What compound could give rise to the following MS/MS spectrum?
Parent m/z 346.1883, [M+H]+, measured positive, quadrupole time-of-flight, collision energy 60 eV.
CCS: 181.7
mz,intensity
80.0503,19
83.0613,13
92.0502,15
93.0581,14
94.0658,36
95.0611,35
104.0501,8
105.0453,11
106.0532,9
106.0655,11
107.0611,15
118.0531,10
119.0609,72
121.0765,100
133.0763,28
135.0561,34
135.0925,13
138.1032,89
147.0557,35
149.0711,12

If [M+H]+ is correct, the neutral compound is 346.1883 - 1.0073 = 345.1810 Da.
Accurate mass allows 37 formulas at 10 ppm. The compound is C17H23N5O3 (+2.7 ppm, 9 rings plus double bonds).
Explaining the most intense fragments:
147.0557 C8H7N2O+, loss of C9H17N3O2
138.1032 C7H12N3+, loss of C10H12N2O3
135.0561 C7H7N2O+, loss of C10H17N3O2
133.0763 C8H9N2+, loss of C9H15N3O3
121.0765 C7H9N2+, loss of C10H15N3O3
119.0609 C7H7N2+, loss of C10H17N3O3
95.0611 C5H7N2+, loss of C12H17N3O3
94.0658 C6H8N+, loss of C11H16N4O3
80.0503 C5H6N+, loss of C12H18N4O3
Parts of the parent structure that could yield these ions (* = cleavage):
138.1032 *C(c1cnn(C)c1)N(*)CC
95.0611 *C(*)c1cnn(C)c1
The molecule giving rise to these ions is CCN1C(=O)CCC(C(=O)N(C)Cc2ccon2)C1c1cnn(C)c1 (C17H23N5O3).
